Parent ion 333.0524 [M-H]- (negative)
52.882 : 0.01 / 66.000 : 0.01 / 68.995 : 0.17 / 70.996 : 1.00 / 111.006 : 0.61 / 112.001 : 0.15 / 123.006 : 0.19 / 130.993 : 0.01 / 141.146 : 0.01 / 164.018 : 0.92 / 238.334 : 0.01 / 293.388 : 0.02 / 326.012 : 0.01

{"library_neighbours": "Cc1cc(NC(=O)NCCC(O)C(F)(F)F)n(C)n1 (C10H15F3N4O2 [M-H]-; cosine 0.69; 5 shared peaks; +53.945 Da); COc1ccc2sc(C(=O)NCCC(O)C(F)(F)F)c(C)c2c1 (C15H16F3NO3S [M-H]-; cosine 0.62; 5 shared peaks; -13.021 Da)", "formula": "C13H13F3N2O3S", "fragments": "123.006 C4H2F3O-, 68.995 CF3-", "smiles": "Cc1sc(-c2ccco2)nc1C(=O)NCCC(O)C(F)(F)F", "instrument": "Bruker timsTOF Pro 2", "collision_energy": "40 eV", "ccs": "182.4"}
